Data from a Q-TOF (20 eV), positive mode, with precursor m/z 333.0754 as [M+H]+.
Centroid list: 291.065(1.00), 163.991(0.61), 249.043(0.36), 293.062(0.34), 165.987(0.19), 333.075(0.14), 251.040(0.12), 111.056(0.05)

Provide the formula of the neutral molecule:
C15H13ClN4O3
Structure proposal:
Cc1nc(C2CN(C(=O)c3cc(C#N)ccc3Cl)CCO2)no1
